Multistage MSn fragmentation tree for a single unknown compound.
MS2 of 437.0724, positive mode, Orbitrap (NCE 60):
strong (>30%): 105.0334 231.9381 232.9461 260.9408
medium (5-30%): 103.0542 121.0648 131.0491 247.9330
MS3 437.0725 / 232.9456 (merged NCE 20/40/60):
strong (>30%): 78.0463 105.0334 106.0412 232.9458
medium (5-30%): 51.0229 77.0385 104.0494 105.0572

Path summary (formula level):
C19H22IN2O2+, minus C12H16N2O gives C7H6IO+
1. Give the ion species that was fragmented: [M+H]+
2. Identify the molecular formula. C19H21IN2O2
3. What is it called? (2-ethoxy-6-iodo-4-{[(2-phenylethyl)amino]methyl}phenoxy)acetonitrile
4. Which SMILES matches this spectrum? CCOc1cc(CNCCc2ccccc2)cc(I)c1OCC#N
